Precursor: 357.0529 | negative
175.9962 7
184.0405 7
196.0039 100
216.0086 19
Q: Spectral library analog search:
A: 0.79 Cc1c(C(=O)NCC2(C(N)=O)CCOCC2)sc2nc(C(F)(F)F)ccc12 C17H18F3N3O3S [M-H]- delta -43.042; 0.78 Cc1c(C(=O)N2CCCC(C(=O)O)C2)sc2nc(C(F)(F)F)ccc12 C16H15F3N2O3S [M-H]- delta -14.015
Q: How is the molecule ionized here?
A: [M-H]-
Q: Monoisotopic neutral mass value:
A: 358.0599
Q: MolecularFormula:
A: C15H13F3N2O3S
Q: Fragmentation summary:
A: 196.0039 C9H4F2NS-
Q: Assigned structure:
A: Cc1c(C(=O)N2CCC(C(=O)O)C2)sc2nc(C(F)(F)F)ccc12
Q: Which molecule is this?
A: 1-[3-methyl-6-(trifluoromethyl)thieno[2,3-b]pyridine-2-carbonyl]pyrrolidine-3-carboxylic acid
Q: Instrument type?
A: Bruker timsTOF Pro 2
Q: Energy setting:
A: 60 eV
Q: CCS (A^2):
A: 189.0
